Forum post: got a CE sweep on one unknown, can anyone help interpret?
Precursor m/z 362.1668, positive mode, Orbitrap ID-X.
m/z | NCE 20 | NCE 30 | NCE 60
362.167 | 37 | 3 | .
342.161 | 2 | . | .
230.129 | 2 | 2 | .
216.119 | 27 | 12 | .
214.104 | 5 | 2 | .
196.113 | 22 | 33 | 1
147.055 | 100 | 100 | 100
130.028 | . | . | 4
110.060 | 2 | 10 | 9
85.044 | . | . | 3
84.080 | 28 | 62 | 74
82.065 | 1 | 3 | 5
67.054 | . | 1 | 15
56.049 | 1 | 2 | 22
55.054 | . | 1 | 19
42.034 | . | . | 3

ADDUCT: [M+H]+
FRAGMENTS: 216.119 C11H16F2NO+; 196.113 C11H15FNO+; 147.055 C8H7N2O+; 110.060 C6H8NO+; 84.080 C5H10N+; 67.054 C5H7+; 56.049 C3H6N+; 55.054 C4H7+
FORMULA: C19H21F2N3O2
SMILES: O=C(CC1CC(F)(F)C1)N1CCC(n2cnc3ccccc3c2=O)CC1
